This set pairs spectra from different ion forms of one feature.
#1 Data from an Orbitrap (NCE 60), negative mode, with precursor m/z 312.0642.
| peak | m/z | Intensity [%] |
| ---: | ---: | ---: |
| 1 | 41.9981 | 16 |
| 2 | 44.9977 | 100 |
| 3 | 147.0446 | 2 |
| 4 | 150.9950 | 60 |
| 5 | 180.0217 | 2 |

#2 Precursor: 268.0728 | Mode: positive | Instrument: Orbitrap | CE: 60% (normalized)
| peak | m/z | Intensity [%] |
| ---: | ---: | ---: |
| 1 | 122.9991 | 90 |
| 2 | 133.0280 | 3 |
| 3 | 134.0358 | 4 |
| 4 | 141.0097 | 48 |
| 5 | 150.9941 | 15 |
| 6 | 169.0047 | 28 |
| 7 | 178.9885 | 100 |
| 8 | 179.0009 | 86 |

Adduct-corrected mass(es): 267.0660 from 312.0642 as [M+HCOO]-, 267.0655 from 268.0728 as [M+H]+.
Question: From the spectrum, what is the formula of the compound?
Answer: C13H14ClNO3
Question: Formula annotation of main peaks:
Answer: from the [M+H]+ precursor, 178.9885 C9H4ClO2+, 150.9941 C8H4ClO+, 122.9991 C7H4Cl+
Question: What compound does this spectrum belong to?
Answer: 7-chloro-N-(2-hydroxy-2-methylpropyl)-1-benzofuran-4-carboxamide
Question: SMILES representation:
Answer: CC(C)(O)CNC(=O)c1ccc(Cl)c2occc12
